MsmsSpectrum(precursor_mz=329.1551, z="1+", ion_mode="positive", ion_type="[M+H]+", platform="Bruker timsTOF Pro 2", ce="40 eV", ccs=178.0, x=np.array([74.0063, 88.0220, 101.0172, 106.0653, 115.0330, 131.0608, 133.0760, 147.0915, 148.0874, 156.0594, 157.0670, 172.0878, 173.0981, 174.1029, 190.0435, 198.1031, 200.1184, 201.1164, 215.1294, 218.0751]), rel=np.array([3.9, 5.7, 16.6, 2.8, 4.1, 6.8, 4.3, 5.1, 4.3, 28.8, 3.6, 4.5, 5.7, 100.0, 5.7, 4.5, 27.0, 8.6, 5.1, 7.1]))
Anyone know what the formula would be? C16H20N6S
Formula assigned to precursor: C16H21N6S+
Rings/DBs: 10
Candidate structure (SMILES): CCc1nsc(N2CCN(c3nc(C)cc(C)c3C#N)CC2)n1
Compound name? 2-[4-(3-ethyl-1,2,4-thiadiazol-5-yl)piperazin-1-yl]-4,6-dimethylpyridine-3-carbonitrile
